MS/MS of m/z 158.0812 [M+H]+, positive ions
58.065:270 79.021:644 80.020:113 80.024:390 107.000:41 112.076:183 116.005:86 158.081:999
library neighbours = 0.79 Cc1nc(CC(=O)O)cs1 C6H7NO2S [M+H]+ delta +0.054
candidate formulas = C7H11NO3 (+0.2 ppm)
formula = C7H11NO3
name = 1-ethyl-5-oxopyrrolidine-3-carboxylic acid
smiles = CCN1CC(C(=O)O)CC1=O
instrument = Orbitrap ID-X
collision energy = 15% (normalized)
